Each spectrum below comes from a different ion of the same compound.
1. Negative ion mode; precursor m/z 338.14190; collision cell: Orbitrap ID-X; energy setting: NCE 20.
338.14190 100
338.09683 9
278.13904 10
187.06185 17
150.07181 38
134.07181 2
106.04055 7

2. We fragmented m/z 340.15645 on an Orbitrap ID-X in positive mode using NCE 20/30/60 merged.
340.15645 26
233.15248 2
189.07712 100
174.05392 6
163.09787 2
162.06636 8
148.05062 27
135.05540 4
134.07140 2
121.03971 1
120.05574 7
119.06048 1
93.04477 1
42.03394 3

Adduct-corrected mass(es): 339.1492 from 338.14190 as [M-H]-, 339.1492 from 340.15645 as [M+H]+.
1. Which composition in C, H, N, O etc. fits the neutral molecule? C18H18FN5O
2. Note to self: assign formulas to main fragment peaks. from the [M+H]+ precursor, 189.07712 C9H9N4O+, 174.05392 C8H6N4O+
3. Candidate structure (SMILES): Cn1cc(-c2nn(C)cc2C(=O)Nc2ccc(F)c(C3CC3)c2)cn1
